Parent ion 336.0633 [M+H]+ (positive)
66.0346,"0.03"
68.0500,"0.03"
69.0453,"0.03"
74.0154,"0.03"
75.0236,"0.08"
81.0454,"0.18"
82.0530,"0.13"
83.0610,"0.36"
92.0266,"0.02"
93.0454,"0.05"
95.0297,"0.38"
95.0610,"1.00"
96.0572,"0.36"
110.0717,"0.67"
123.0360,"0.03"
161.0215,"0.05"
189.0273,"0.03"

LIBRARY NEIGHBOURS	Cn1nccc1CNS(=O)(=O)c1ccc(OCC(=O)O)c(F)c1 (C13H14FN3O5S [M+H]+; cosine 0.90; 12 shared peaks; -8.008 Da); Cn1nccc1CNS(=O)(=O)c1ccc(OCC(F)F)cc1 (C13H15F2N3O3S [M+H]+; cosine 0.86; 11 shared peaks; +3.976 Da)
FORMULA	C12H12F3N3O3S
FRAGMENTS	110.0717 C5H8N3+, 83.0610 C4H7N2+, 82.0530 C4H6N2+
GROUPS	sulfonamide; benzene ring; pyrazole; trifluoromethyl
SMILES	Cn1nccc1CNS(=O)(=O)c1ccc(OC(F)(F)F)cc1
INSTRUMENT	Bruker timsTOF Pro 2
COLLISION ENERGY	60 eV
CCS	174.2
